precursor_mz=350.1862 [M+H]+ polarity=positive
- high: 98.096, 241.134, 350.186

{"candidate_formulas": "C21H23N3O2 (-0.3 ppm), C14H23N9S (-2.3 ppm), C15H29Cl2N5 (-3.1 ppm); 19 CHNOPSFCl formulas within 5 ppm", "formula": "C21H23N3O2", "groups": "amide, benzene ring, pyridine, indole, piperidine", "smiles": "C1CC(COc2ccnc(C)c2)CCN1C(=O)c1cc2ccccc2[nH]1", "instrument": "Orbitrap ID-X", "collision_energy": "15% (normalized)"}
